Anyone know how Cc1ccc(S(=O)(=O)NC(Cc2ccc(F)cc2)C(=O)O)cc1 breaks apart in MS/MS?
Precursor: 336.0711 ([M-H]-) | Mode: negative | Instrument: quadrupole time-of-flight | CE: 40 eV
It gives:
strong (>30%): 91.0554 [C7H7-] 155.0172 [C7H7O2S-]
medium (5-30%): 63.9625 [O2S-] 106.0666 107.0510 170.0281 [C7H8NO2S-]
weak (<5%): 121.0460 [C8H6F-]
CCS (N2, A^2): 177.1
